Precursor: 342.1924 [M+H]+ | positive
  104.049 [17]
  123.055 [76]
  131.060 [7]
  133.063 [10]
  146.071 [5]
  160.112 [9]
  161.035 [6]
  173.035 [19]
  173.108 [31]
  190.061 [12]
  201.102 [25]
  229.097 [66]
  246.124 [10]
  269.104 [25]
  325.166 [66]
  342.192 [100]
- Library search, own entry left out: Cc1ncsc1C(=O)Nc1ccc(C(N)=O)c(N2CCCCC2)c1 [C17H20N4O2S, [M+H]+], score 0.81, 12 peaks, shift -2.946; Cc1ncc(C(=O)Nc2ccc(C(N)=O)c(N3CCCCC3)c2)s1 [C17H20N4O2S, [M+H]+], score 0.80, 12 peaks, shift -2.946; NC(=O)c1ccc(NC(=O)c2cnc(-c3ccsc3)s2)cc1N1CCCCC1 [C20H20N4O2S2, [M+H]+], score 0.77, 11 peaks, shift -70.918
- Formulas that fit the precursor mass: C18H23N5O2 (-0.2 ppm), C10H25ClFN9O (-1.0 ppm), C10H27N7O4S (+1.8 ppm); 16 CHNOPSFCl formulas within 5 ppm
- Elemental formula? C18H23N5O2
- Assign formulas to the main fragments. 325.166 C18H21N4O2+; 229.097 C13H13N2O2+; 123.055 C6H7N2O+
- Suggested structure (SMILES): c1cc(NC(=O)c2cc(C)nn2C)cc(N2CCCCC2)c1C(N)=O
- Instrument: Orbitrap ID-X
- CE: stepped or merged NCE 20/30/45/60
